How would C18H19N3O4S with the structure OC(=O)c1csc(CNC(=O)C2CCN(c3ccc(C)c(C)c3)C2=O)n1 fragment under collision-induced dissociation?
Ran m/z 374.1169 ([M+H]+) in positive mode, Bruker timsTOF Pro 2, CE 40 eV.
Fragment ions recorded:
picco 105.0705 int. 5; picco 111.9855 int. 11; picco 132.0812 int. 3; picco 141.0121 int. 27; picco 141.9966 int. 17; picco 146.0606 int. 8; picco 159.0231 int. 6; picco 160.0763 int. 2; picco 160.1126 int. 6; picco 188.1080 int. 35; picco 214.0867 int. 6; picco 216.1024 int. 100; picco 267.0599 int. 3; picco 294.1065 int. 5; picco 295.0910 int. 5; picco 312.1166 int. 3
